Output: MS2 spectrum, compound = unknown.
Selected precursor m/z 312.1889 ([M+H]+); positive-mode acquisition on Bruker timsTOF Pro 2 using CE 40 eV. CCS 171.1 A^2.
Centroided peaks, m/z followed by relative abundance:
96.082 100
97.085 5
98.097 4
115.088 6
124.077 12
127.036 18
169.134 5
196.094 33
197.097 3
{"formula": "C16H23F2N3O", "smiles": "CN(C)C(=O)CN1CCC(NCc2cc(F)ccc2F)CC1"}
